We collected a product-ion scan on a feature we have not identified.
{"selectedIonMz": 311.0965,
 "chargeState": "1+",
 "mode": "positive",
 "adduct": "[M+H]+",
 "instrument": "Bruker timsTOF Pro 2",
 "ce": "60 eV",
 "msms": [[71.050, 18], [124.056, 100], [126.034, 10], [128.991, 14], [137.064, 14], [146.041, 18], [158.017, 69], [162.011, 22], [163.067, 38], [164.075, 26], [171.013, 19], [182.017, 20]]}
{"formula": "C15H16ClFN2O2", "groups": "benzene ring; aryl fluoride; aryl chloride", "name": "3-[2-(2-chloro-6-fluorophenyl)ethyl]-5-[(oxolan-2-yl)methyl]-1,2,4-oxadiazole", "smiles": "Fc1cccc(Cl)c1CCc1noc(CC2CCCO2)n1"}
